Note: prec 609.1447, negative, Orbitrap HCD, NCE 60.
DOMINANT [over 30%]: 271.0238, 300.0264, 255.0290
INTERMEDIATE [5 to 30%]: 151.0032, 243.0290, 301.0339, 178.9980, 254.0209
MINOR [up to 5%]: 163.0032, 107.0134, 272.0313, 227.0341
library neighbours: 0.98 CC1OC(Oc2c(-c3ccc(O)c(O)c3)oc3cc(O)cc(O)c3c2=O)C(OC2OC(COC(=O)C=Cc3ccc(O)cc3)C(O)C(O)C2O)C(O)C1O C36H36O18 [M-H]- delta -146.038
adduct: [M-H]-
candidate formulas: C27H30O16 (-2.3 ppm), C30H31ClF3O6P (+3.4 ppm), C16H26F4N10O9S (-3.5 ppm), C21H29Cl2F5N6O5 (+3.8 ppm), C22H35ClF3N2O8PS (+4.5 ppm); 507 CHNOPSFCl formulas within 5 ppm
formula: C27H30O16
rdbe: 13
class: Flavonoids / Flavonoid glycosides
np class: Shikimates and Phenylpropanoids; Flavonoids; Flavonols
name: RUTIN
smiles: CC1OC(OCC2OC(Oc3c(-c4ccc(O)c(O)c4)oc4cc(O)cc(O)c4c3=O)C(O)C(O)C2O)C(O)C(O)C1O
reported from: Hypericum perforatum, Styphnolobium japonicum, Vitis vinifera, Ginkgo biloba, among others
